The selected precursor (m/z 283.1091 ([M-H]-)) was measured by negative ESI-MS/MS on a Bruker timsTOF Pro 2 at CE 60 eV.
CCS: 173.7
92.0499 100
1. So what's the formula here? C16H16N2O3
2. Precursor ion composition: C16H15N2O3-
3. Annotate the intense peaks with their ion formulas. 92.0499 C6H6N-
4. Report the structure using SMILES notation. COCC(=O)Nc1ccc(C(=O)Nc2ccccc2)cc1
